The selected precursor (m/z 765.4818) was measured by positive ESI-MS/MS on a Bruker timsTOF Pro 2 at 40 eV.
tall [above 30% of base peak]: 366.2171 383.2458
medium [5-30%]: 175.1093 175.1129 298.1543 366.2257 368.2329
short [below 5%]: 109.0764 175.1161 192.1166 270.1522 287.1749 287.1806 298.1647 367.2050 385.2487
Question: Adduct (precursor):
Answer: [2M+H]+
Question: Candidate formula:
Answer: C22H30N4O2
Question: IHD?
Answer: 10
Question: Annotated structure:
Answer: CCn1cc(C2NC(=O)CCC2NCc2cccc(OC3CCCC3)c2)cn1
